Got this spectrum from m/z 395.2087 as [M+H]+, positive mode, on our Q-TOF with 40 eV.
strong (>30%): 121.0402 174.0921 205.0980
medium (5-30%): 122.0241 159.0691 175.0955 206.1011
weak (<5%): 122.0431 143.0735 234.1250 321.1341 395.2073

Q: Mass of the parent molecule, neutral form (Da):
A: 394.2005
Q: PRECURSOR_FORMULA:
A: C22H27N4O3+
Q: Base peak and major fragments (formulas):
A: 321.1341 C18H17N4O2+, 205.0980 C11H13N2O2+, 174.0921 C11H12NO+, 121.0402 C6H5N2O+
Q: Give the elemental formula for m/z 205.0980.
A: C11H13N2O2+
Q: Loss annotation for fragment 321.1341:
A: C4H10O
Q: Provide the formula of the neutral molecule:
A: C22H26N4O3
Q: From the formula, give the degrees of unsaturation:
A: 12
Q: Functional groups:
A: amide; methoxy; benzene ring; pyridine; indole
Q: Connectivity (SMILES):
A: COc1ccc2[nH]cc(CCNC(=O)c3ccc(NC(=O)C(C)(C)C)nc3)c2c1
